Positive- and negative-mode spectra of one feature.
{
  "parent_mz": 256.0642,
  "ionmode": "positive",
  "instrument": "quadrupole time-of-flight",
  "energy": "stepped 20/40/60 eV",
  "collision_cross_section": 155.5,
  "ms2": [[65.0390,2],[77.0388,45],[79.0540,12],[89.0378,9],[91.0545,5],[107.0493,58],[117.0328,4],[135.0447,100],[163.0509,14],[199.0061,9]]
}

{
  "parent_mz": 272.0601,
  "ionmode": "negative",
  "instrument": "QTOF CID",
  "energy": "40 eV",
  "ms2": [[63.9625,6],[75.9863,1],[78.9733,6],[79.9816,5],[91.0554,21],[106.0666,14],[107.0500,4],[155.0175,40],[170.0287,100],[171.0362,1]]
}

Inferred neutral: 273.0675 from 256.0642 as [M+H-H2O]+, 273.0674 from 272.0601 as [M-H]-
formula: C11H15NO5S
fragments: from the [M+H-H2O]+ precursor, 199.0061 C8H7O4S+, 135.0447 C8H7O2+, 107.0493 C7H7O+, 79.0540 C6H7+, 77.0388 C6H5+
smiles: Cc1ccc(C(=O)O)cc1S(=O)(=O)NCC(C)O
